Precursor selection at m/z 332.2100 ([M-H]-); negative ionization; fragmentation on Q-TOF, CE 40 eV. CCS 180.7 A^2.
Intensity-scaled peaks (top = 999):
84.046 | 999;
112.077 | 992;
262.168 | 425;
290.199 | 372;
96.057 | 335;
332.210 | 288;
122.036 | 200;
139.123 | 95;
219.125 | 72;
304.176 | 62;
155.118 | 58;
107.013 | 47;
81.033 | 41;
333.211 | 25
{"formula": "C17H27N5O2", "groups": "amide; urea; pyrazole", "smiles": "C1CN(C(=O)Nc2ccnn2C)CCCC1N(C(C)=O)C1CCC1"}
